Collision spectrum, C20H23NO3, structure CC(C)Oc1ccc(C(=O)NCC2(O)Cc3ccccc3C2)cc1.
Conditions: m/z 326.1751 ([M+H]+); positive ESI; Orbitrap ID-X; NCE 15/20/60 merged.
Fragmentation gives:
121.028, 100 | 163.075, 78 | 129.070, 71 | 308.165, 30 | 326.174, 15 | 128.062, 7 | 192.102, 4 | 146.096, 3 | 111.044, 2
